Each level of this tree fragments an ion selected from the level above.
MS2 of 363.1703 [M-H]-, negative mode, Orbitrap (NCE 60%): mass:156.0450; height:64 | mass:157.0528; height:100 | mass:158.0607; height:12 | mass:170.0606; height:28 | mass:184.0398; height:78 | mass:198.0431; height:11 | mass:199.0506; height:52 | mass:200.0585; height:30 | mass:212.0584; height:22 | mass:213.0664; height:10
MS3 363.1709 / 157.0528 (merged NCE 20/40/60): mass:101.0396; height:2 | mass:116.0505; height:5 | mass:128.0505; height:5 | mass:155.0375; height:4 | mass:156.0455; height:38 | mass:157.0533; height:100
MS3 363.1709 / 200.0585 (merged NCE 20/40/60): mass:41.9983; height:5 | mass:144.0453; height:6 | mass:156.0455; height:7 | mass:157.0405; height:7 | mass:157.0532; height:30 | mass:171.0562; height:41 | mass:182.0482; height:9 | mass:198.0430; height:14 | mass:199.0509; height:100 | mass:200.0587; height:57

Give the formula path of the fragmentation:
C22H23N2O3-, minus C12H16NO2 gives C10H7NO-
C22H23N2O3-, minus C11H15O gives C11H8N2O2-
{"formula": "C22H24N2O3", "smiles": "CCOc1ccccc1CCNC(=O)C=Cc1c[nH]c2c(OC)cccc12"}
